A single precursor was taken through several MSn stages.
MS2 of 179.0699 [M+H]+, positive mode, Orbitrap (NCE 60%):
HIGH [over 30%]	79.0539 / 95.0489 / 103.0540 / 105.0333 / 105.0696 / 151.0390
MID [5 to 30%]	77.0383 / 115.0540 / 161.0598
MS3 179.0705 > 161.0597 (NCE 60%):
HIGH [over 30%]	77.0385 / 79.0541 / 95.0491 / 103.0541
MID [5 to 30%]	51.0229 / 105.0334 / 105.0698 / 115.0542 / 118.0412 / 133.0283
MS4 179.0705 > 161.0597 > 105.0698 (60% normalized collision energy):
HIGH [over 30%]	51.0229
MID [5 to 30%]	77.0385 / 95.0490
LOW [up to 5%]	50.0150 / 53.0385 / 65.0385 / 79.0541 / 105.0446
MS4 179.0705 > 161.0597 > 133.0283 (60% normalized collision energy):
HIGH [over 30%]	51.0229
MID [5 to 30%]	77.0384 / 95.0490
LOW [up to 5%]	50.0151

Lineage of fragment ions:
C10H11O3+ -(H2O)-> C10H9O2+ -(C2O2)-> C8H9+
C10H11O3+ -(H2O)-> C10H9O2+ -(C2H4)-> C8H5O2+
Formula: C10H10O3
Smiles: O1c2c(cccc2C(=O)O)CC1C
